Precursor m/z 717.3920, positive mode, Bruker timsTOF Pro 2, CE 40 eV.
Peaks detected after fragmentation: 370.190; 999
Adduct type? [2M+Na]+. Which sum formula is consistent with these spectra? C19H26FN3O2.
